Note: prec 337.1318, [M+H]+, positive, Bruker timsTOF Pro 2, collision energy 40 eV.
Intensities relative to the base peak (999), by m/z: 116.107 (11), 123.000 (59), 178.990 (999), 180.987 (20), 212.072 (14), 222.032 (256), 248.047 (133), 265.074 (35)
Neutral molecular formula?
C17H21ClN2O3
Tentative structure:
CCC(CO)N1CCN(C(=O)c2oc3ccccc3c2Cl)CC1
Can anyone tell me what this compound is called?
2-[4-(3-chloro-1-benzofuran-2-carbonyl)piperazin-1-yl]butan-1-ol
